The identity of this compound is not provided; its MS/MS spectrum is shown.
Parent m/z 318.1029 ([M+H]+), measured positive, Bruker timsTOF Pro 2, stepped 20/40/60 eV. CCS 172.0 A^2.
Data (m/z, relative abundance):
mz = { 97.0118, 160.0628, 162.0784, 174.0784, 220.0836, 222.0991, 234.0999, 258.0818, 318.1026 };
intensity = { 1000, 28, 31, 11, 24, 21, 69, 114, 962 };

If [M+H]+ is correct, the neutral compound is 318.1029 - 1.0073 = 317.0956 Da.
57 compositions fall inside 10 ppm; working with C14H15N5O2S (+3.1 ppm; RDBE 10).
The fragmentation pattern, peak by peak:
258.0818 C12H12N5S+, loss of C2H4O2
234.0999 C10H12N5O2+, loss of C4H4S
162.0784 C7H8N5+, loss of C7H8O2S
97.0118 C5H5S+, loss of C9H11N5O2
Pieces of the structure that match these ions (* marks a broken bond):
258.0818 *Cn1ncc2c(N(C)Cc3ccsc3)ncnc21
234.0999 *CN(C)c1ncnc2c1cnn2CC(=O)OC
97.0118 *Cc1ccsc1
Verdict: COC(=O)Cn1ncc2c(N(C)Cc3ccsc3)ncnc21 (formula C14H15N5O2S).
